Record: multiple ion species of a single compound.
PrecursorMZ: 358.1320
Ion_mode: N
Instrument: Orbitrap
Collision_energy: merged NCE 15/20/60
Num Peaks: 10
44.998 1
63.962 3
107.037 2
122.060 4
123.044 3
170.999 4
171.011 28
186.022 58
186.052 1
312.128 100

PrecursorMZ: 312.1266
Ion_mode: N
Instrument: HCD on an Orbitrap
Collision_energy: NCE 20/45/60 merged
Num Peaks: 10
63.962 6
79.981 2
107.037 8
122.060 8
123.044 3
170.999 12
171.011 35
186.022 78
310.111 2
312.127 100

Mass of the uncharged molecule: 313.1338 from 358.1320 as [M+HCOO]-, 313.1339 from 312.1266 as [M-H]-.
1. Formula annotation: C15H23NO4S
2. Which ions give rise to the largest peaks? from the [M+HCOO]- precursor, 312.128 C15H22NO4S-, 186.022 C7H8NO3S-, 171.011 C7H7O3S-, 170.999 C6H5NO3S-
3. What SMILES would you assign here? COc1cccc(S(=O)(=O)NCC(O)C2CCCCC2)c1
